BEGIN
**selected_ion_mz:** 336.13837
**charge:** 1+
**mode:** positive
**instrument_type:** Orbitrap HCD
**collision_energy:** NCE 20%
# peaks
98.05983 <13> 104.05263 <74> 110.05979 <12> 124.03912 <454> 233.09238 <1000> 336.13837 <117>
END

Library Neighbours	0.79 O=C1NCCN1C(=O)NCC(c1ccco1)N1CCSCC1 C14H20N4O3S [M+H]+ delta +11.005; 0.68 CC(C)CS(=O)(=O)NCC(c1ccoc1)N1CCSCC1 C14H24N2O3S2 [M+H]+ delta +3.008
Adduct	[M+H]+
Candidate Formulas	C9H21N9OS2 (+0.1 ppm), C16H19ClFN5 (-0.6 ppm), C16H21N3O3S (+2.2 ppm), C19H17F4N (+4.1 ppm); 28 CHNOPSFCl formulas within 5 ppm
Formula	C16H21N3O3S
Precursor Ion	C16H22N3O3S+
Fragments	233.09238 C12H13N2O3+, 124.03912 C6H6NO2+, 104.05263 C4H10NS+
Groups	amide; tertiary amine; thioether; furan
Smiles	n1oc(C)c(C(=O)NCC(c2ccoc2)N2CCSCC2)c1C
